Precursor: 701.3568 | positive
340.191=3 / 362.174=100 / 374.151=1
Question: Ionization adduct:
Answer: [2M+Na]+
Question: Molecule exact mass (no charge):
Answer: 339.1834
Question: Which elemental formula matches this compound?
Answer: C21H25NO3
Question: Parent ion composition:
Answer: C42H50N2NaO6+
Question: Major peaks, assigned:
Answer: 362.174 C21H25NNaO3+
Question: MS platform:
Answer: Bruker timsTOF Pro 2
Question: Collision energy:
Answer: 40 eV
Question: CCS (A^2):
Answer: 269.9
